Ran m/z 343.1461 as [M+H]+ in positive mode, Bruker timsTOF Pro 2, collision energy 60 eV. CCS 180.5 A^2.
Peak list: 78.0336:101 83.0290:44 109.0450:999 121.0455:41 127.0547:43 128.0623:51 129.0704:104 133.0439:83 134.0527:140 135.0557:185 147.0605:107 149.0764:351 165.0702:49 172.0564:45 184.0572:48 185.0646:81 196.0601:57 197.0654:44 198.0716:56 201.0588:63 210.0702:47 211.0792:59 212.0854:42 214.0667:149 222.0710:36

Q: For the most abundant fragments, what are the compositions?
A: 149.0764 C10H10F+, 147.0605 C10H8F+, 135.0557 C7H7N2O+, 134.0527 C9H7F+, 109.0450 C7H6F+
Q: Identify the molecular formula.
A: C19H19FN2O3
Q: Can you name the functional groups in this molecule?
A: ester; amide; methoxy; benzene ring; pyridine; aryl fluoride
Q: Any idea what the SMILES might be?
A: COC(=O)c1cc(C(=O)N(C)C(c2ccc(F)cc2)C2CC2)ccn1
